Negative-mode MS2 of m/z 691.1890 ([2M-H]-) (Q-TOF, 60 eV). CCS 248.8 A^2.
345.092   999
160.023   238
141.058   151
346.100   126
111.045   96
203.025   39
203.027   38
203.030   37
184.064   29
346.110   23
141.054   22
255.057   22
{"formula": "C17H18N2O4S", "smiles": "O=C(O)CC1(NC(=O)c2cc(-c3ccccc3)ns2)CCOCC1"}
